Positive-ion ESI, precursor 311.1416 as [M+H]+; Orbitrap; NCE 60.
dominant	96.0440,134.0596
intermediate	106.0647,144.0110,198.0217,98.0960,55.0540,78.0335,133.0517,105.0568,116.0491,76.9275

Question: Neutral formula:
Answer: C15H22N2O3S
Question: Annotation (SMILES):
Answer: CC(C(=O)N(C)C1CCCCC1)S(=O)(=O)c1ccccn1
